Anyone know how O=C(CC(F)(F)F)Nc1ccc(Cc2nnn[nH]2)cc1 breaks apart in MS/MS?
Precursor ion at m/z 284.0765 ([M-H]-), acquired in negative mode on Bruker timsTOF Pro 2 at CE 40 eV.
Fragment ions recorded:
strong (>30%): 157.0408
medium (5-30%): 108.9901 [C3F3O-] 129.0463 144.0568 [C8H6N3-] 145.0411 146.0729 201.0462 202.0491 [C9H7F3NO-]
CCS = 168.6
